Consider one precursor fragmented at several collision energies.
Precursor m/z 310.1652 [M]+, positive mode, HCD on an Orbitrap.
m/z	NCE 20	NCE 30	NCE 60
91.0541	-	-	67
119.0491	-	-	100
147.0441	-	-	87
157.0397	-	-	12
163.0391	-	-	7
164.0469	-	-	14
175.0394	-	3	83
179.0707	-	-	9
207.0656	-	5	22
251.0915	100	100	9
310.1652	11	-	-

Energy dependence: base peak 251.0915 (C13H15O5+) at low CE -> 119.0491 (C8H7O+) at high CE.
Question: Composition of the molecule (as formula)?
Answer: C16H24NO5+
Question: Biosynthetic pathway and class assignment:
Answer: Shikimates and Phenylpropanoids / Phenylpropanoids (C6-C3)
Question: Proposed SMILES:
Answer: c1(OC)cc(C=CC(=O)OCC[N+](C)(C)C)cc(OC)c1O
Question: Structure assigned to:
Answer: sinapine iodide
Question: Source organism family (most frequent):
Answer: Brassicaceae
